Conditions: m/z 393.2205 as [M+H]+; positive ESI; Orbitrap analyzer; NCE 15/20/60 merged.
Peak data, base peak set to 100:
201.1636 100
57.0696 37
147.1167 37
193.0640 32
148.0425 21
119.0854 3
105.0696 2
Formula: C21H32N2O3S
Precursor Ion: C21H33N2O3S+
Fragments: 201.1636 C15H21+, 193.0640 C6H13N2O3S+, 148.0425 C5H10NO2S+, 147.1167 C11H15+, 57.0696 C4H9+
Groups: amide, sulfone, tertiary amine, benzene ring
Smiles: CC(C)(C)c1ccc(C2(NC(=O)CN3CCS(=O)(=O)CC3)CCCC2)cc1
Name: N-[1-(4-tert-butylphenyl)cyclopentyl]-2-(1,1-dioxo-1lambda6-thiomorpholin-4-yl)acetamide
